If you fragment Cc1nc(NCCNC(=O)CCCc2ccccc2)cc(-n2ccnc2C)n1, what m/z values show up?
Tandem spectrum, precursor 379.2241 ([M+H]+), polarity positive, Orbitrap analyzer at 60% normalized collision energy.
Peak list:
strong (>30%): 83.060 91.054 129.070 146.096 190.108 190.123 216.125 233.151
medium (5-30%): 44.049 108.055 110.071 132.055 147.080 149.082 208.077
